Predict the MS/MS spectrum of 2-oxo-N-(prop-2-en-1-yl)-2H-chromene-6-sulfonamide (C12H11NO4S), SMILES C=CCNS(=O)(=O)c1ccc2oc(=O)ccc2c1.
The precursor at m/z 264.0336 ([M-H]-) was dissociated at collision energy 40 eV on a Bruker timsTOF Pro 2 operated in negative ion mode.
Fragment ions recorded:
> 30 %	145.029
5–30 %	63.962, 104.026, 117.034, 136.001, 208.990
≤ 5 %	184.040
